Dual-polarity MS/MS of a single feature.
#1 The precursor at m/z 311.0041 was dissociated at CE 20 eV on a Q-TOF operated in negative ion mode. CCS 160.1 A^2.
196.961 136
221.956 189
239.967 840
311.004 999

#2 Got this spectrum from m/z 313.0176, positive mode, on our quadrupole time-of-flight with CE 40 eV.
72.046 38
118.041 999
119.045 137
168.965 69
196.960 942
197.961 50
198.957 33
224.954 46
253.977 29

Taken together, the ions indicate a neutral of 312.0114 from 311.0041 as [M-H]-, 312.0103 from 313.0176 as [M+H]+.
Which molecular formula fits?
C12H13BrN2O3
Note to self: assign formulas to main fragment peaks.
from the [M-H]- precursor, 239.967 C9H7BrNO2-; 221.956 C9H5BrNO-; 196.961 C8H6BrO-
Output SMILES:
NC(=O)CCNC(=O)C1Cc2cc(Br)ccc2O1
